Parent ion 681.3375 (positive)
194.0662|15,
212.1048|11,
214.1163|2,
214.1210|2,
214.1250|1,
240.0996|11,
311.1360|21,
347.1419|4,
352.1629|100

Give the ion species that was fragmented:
[2M+Na]+
Formula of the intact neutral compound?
C18H23N3O3
Main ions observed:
352.1629 C18H23N3NaO3+, 240.0996 C13H15NNaO2+, 212.1048 C12H15NNaO+
2D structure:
C1Cc2ccccc2C1N(CCCO)C(=O)Nc1c(C)noc1C
Instrument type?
Bruker timsTOF Pro 2
Energy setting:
40 eV
CCS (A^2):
258.0
